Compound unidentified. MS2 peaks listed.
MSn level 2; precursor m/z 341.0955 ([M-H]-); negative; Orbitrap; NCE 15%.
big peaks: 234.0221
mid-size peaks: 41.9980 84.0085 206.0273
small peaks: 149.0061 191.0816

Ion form [M-H]-; neutral M computed as 341.0955 + 1.0073 = 342.1028.
formula_candidates=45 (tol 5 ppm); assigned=C18H18N2O3S; error=-3.0 ppm; rdbe=11
Main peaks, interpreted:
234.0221 C11H8NO3S-, loss of C7H9N
206.0273 C10H8NO2S-, loss of C8H9NO
149.0061 C8H5OS-, loss of C10H12N2O2
84.0085 C3H2NO2-, loss of C15H15NOS
41.9980 CNO-, loss of C17H17NO2S; cyanate
Best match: Cc1ccccc1NC(=O)NCC(O)c1ccc(-c2ccco2)s1 [C18H18N2O3S]
